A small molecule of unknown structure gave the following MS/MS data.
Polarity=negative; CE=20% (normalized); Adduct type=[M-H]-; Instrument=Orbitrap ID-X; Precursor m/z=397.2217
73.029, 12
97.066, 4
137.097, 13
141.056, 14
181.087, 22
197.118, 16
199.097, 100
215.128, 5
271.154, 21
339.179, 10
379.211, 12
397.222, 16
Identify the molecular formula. C21H34O7. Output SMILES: CCC(CC1CCC(C(C)C(=O)O)O1)OC(=O)C(C)C1CCC(CC(C)=O)O1.
